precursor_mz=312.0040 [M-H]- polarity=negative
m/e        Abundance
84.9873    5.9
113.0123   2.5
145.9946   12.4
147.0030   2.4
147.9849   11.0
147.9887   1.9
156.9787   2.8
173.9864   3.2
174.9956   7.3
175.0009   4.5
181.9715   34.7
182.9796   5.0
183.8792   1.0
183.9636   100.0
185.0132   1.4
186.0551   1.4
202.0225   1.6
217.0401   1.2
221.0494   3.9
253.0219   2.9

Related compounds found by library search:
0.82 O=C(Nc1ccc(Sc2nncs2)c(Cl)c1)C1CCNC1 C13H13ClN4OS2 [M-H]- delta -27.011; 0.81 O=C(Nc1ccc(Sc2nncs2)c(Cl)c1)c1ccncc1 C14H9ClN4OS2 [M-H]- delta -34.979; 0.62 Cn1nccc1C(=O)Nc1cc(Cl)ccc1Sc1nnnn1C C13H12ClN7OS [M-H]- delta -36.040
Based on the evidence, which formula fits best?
C12H12ClN3OS2
Double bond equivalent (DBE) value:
8
Substructure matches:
amide, benzene ring, aryl chloride
Proposed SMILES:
CC(C)C(=O)Nc1ccc(Sc2nncs2)c(Cl)c1
Instrument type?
Bruker timsTOF Pro 2
CE:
60 eV
CCS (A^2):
170.4
